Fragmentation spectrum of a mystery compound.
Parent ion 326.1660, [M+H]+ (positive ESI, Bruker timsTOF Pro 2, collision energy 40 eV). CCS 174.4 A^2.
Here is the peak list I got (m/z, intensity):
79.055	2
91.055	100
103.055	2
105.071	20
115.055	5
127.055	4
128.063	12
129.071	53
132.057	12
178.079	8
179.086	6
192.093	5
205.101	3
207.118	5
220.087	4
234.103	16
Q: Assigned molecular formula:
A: C22H19N3
Q: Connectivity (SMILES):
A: c12ccccc1CCN(c1ncccc1C#N)C2Cc1ccccc1
